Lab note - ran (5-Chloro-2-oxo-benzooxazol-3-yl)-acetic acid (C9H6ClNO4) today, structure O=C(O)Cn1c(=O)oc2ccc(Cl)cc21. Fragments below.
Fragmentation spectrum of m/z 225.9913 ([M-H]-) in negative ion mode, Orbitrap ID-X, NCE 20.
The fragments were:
- below 5%: 167.9857
- 5-30%: 126.0117
- above 30% of base peak: 154.0065 / 182.0013
